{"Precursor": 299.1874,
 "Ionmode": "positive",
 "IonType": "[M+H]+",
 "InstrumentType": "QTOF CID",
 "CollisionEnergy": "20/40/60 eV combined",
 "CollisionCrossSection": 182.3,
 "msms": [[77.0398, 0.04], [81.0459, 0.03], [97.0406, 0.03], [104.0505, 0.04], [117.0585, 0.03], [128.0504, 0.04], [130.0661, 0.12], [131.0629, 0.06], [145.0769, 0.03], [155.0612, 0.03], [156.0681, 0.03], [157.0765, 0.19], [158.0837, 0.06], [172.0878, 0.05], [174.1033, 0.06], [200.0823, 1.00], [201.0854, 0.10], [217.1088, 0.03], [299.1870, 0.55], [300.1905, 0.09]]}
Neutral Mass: 298.1794
Formula: C17H22N4O
Groups: urea; benzene ring; pyrazole
Smiles: c1cccc(-n2cc(NC(=O)NC3(CC)CCC3)c(C)n2)c1
